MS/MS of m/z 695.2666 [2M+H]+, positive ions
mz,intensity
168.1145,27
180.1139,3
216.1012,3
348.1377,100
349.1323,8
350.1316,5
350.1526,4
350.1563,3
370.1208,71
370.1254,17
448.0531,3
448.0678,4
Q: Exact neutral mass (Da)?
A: 347.1304
Q: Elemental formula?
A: C17H21N3O3S
Q: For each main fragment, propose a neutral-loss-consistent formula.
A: 348.1377 C17H22N3O3S+, 180.1139 C9H14N3O+, 168.1145 C8H14N3O+
Q: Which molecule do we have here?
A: 2-[(3-methoxyphenyl)sulfanyl]-1-[3-(3-methyl-1,2,4-oxadiazol-5-yl)piperidin-1-yl]ethan-1-one
Q: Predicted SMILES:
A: COc1cccc(SCC(=O)N2CCCC(c3nc(C)no3)C2)c1
Q: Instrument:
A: Bruker timsTOF Pro 2
Q: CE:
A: 40 eV
